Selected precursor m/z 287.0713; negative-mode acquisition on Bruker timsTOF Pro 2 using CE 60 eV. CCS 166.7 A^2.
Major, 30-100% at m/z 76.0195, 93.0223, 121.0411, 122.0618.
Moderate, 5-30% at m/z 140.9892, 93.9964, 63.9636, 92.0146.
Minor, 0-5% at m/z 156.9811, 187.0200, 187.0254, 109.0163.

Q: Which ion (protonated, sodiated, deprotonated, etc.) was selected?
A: [M-H]-
Q: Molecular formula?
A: C11H16N2O5S
Q: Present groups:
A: carboxylic acid, sulfonamide, pyridine
Q: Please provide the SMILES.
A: CCOc1ccc(S(=O)(=O)N(C)C(C)C(=O)O)cn1
Q: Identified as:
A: 2-(N-methyl-6-ethoxypyridine-3-sulfonamido)propanoic acid
